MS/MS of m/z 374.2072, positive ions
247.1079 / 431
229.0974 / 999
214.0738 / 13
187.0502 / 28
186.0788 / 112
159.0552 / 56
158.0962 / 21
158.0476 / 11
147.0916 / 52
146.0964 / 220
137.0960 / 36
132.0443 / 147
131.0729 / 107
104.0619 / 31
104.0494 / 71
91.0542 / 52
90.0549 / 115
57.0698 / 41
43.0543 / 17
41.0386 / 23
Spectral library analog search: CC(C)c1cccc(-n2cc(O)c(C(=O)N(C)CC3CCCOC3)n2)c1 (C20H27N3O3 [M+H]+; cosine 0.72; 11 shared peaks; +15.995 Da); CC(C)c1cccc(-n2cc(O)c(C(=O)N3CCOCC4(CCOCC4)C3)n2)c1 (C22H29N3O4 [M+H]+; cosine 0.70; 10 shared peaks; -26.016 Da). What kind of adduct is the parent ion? [M+H]+. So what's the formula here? C20H27N3O4. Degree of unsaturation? 9. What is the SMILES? CCC(C)N(CC(=O)OC)C(=O)c1nn(-c2ccc(C(C)C)cc2)cc1O. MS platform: Orbitrap ID-X. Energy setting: NCE 60.
